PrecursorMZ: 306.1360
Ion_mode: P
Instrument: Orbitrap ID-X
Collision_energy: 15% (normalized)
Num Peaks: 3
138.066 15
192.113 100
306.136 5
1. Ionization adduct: [M+H]+
2. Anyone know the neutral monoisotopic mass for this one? 305.1288
3. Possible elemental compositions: C14H16FN5O2 (-0.3 ppm), C14H24FNOS2 (+1.3 ppm), C9H17ClFN9 (+2.5 ppm), C9H19F4N5S (-3.3 ppm), C13H20FNO6 (+4.1 ppm); 15 CHNOPSFCl formulas within 5 ppm
4. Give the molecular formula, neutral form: C14H16FN5O2
5. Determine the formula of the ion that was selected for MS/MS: C14H17FN5O2+
6. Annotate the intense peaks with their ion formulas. 192.113 C10H14N3O+; 138.066 C6H8N3O+
7. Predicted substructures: piperidine; pyrimidine; aryl fluoride
8. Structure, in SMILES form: Cn1ccnc(N2CCC(Oc3ncc(F)cn3)CC2)c1=O
